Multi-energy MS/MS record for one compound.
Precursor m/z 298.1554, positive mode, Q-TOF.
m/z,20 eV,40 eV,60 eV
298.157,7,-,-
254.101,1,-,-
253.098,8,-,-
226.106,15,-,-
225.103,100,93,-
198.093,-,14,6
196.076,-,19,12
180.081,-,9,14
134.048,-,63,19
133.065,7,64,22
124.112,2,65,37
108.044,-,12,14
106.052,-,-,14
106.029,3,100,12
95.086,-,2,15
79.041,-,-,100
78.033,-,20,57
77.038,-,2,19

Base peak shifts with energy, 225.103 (C14H13N2O+) first, then 79.041 (C5H5N+) at the top of the ramp.
Adduct	[M+H]+
Formula	C17H19N3O2
Smiles	CN(C)C(=O)C(Cc1ccccc1)NC(=O)c1cccnc1
